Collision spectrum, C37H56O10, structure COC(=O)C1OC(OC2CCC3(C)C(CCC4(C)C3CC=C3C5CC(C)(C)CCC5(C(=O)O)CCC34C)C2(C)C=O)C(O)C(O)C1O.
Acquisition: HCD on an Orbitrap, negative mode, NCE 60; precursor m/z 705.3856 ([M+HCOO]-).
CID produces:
**Moderate** 111.0082 267.0282
**Major** 59.0132 129.0185 659.3810
